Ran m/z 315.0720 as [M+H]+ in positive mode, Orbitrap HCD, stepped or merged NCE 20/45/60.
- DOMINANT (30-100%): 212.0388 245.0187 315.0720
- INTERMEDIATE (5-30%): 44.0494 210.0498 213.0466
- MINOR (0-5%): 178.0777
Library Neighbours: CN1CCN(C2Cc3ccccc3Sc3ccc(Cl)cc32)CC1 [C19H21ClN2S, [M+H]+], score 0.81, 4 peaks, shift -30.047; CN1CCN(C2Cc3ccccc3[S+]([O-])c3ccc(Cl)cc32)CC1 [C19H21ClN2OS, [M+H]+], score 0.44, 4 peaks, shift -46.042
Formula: C17H15ClN2S
Fragments: 245.0187 C14H10ClS+; 213.0466 C14H10Cl+; 212.0388 C14H9Cl+; 210.0498 C14H10S+; 44.0494 C2H6N+
Name: 2-(2-chloro-6,11-dihydrodibenzo[b,e]thiepin-11-yl)-4,5-dihydro-1H-imidazole
Smiles: Clc1ccc2c(c1)C(C1=NCCN1)c1ccccc1CS2
